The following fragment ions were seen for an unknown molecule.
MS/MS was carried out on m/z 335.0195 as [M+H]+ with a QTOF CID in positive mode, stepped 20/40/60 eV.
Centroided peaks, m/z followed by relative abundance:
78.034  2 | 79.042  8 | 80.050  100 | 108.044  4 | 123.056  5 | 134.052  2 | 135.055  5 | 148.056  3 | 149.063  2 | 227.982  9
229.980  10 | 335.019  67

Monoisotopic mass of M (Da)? 334.0117. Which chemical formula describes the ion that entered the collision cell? C15H13BrFN2O+. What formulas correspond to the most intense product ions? 227.982 C9H8BrFN+; 135.055 C7H7N2O+; 123.056 C6H7N2O+; 80.050 C5H6N+; 79.042 C5H5N+. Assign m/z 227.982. C9H8BrFN+. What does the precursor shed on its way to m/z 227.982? C6H5NO. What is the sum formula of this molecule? C15H12BrFN2O. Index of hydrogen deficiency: 10. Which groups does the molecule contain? amide, benzene ring, pyridine, aryl fluoride, aryl bromide. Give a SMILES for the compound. O=C(c1ccncc1)N1CCc2c(Br)ccc(F)c2C1.
